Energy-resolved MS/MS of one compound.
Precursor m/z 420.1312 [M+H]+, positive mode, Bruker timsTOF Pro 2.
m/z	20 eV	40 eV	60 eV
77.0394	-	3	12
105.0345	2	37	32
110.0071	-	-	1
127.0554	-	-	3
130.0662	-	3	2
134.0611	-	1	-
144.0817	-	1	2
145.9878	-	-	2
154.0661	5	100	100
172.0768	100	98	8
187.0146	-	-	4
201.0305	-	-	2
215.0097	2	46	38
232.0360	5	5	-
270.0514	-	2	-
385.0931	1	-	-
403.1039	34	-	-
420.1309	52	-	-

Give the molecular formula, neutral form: C19H19F2N5O2S
In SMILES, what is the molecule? Cn1nc(C(F)F)c2cc(C(=O)NC3CCN(c4ccccc4C(N)=O)C3)sc21
Which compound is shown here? N-[1-(2-carbamoylphenyl)pyrrolidin-3-yl]-3-(difluoromethyl)-1-methyl-1H-thieno[2,3-c]pyrazole-5-carboxamide
